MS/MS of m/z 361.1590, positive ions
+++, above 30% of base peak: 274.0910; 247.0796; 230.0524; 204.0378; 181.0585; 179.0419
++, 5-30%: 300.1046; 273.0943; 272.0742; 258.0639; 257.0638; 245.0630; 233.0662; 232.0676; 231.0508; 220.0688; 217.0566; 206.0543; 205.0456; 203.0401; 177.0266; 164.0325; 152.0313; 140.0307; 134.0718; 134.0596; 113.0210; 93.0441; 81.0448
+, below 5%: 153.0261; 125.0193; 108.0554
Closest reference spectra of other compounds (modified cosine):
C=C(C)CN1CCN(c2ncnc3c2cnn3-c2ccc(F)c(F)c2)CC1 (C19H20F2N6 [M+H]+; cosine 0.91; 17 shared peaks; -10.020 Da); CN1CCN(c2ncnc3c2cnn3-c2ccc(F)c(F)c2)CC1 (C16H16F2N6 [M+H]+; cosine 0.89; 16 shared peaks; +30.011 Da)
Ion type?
[M+H]+
Determine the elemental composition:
C17H18F2N6O
Product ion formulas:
274.0910 C13H10F2N5+, 231.0508 C11H5F2N4+, 81.0448 C4H5N2+
Name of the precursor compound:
2-{4-[1-(3,4-difluorophenyl)-1H-pyrazolo[3,4-d]pyrimidin-4-yl]piperazin-1-yl}ethan-1-ol
Annotated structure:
OCCN1CCN(c2ncnc3c2cnn3-c2ccc(F)c(F)c2)CC1
Which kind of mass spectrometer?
Bruker timsTOF Pro 2
Collision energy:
60 eV
Collision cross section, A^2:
190.2
